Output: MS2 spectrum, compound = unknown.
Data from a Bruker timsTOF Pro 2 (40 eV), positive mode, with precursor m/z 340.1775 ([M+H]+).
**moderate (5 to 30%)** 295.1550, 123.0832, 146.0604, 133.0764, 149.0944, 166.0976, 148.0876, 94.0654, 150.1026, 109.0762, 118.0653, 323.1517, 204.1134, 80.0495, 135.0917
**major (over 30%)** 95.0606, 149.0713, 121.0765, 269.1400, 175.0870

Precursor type [M+H]+; M(neutral) = 340.1775 - 1.0073 = 339.1702 Da.
Even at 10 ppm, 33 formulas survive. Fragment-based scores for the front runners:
C15H22FN5O3 -1.3 ppm, 87%
C18H21N5O2 +2.1 ppm, 96%
C16H26N3O3P -2.8 ppm, 96%
C17H26ClN3O2 -3.3 ppm, 96%
C13H22ClN9 +4.6 ppm, 91%
Tied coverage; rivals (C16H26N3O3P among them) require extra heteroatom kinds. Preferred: C18H21N5O2, +2.1 ppm, RDBE 11.
Fragment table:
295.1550 C17H19N4O+, loss of formamide (or NH3 + CO) (CH3NO)
269.1400 C15H17N4O+, loss of C3H5NO
175.0870 C10H11N2O+, loss of C8H11N3O
166.0976 C8H12N3O+, loss of C10H10N2O
149.0713 C8H9N2O+, loss of C10H13N3O
146.0604 C9H8NO+, loss of C9H14N4O
133.0764 C8H9N2+, loss of C10H13N3O2
121.0765 C7H9N2+, loss of C11H13N3O2
95.0606 C5H7N2+, loss of C13H15N3O2
These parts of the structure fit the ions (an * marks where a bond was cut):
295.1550 *C1CN(CCOc2cccc(C#N)c2)CC1c1cnn(C)c1
269.1400 *C(CN(*)CCOc1cccc(C#N)c1)c1cnn(C)c1
146.0604 *CCOc1cccc(C#N)c1
95.0606 *C(*)c1cnn(C)c1
Note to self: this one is Cn1cc(C2CN(CCOc3cccc(C#N)c3)CC2C(N)=O)cn1, C18H21N5O2.
